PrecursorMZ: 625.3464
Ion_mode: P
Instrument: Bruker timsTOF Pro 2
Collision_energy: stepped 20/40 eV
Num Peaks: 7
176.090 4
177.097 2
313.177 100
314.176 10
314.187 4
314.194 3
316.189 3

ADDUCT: [2M+H]+
FORMULA: C16H20N6O
FRAGMENTS: 313.177 C16H21N6O+
